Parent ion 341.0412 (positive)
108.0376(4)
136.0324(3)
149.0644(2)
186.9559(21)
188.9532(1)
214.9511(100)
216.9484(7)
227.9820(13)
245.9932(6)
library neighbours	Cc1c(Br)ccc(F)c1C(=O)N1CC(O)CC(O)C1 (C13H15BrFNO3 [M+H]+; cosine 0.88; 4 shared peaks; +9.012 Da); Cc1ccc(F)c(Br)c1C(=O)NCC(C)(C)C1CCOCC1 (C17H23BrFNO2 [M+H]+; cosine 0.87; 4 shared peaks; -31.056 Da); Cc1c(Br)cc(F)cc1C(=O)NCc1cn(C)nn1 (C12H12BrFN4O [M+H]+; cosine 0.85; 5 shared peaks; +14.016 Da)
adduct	[M+H]+
formula	C13H14BrFN4O
fragments	245.9932 C9H10BrFNO+; 227.9820 C9H8BrFN+; 214.9511 C8H5BrFO+; 186.9559 C7H5BrF+; 108.0376 C7H5F+
smiles	Cn1cc(CN(C)C(=O)c2c(F)ccc(Br)c2C)nn1
instrument	Bruker timsTOF Pro 2
collision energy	40 eV
ccs	167.7
